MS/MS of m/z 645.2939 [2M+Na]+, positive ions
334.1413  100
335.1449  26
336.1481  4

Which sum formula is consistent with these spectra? C19H21NO3
Assign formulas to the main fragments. 334.1413 C19H21NNaO3+
Which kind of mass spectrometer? Bruker timsTOF Pro 2
Energy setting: stepped 20/40/60 eV
CCS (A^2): 257.5
